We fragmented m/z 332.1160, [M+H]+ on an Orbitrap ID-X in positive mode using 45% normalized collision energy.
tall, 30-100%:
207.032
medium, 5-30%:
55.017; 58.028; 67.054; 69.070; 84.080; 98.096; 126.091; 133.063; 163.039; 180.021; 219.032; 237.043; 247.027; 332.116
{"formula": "C17H18ClN3O2", "smiles": "O=C(Cn1cnc(-c2ccc(Cl)cc2)cc1=O)NC1CCCC1"}
